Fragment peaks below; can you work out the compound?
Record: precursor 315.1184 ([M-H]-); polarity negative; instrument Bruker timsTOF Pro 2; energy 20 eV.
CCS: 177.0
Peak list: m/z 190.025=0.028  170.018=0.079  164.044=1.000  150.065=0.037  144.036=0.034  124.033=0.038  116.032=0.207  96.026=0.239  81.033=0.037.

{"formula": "C12H15F3N6O", "smiles": "FC(F)(F)Cn1ccc(NC(=O)Nc2c(C)nn(C)c2C)n1"}
